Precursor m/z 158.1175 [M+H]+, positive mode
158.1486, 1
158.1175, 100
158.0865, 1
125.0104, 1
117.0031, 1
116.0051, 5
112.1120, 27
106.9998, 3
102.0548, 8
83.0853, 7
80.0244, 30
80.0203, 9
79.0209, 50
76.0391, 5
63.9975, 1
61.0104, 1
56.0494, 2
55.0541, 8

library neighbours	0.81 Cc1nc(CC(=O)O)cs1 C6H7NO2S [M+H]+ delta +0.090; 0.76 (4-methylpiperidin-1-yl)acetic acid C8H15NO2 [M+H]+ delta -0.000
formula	C8H15NO2
precursor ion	C8H16NO2+
fragments	112.1120 C7H14N+; 102.0548 C4H8NO2+; 83.0853 C6H11+; 76.0391 C2H6NO2+; 55.0541 C4H7+
smiles	CC1CCC(C)N1CC(=O)O
instrument	Orbitrap ID-X
collision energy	20% (normalized)
